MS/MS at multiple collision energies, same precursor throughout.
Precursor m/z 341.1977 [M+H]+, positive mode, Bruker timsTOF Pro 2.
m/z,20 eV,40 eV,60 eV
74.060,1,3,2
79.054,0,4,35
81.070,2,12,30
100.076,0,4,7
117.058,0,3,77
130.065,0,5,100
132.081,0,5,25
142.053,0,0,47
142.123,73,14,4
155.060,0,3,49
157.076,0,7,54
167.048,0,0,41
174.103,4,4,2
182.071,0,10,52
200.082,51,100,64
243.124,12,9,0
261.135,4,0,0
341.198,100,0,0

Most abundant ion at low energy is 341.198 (C19H25N4O2+); at high energy it is 130.065 (C9H8N+).
fragments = 243.124 C13H15N4O+, 200.082 C11H10N3O+, 182.071 C11H8N3+, 157.076 C10H9N2+, 155.060 C10H7N2+, 142.123 C8H16NO+, 142.053 C9H6N2+, 132.081 C9H10N+
formula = C19H24N4O2
smiles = Cn1cc(-c2ccccc2)c(NC(=O)N2CCOCC2C2CCC2)n1
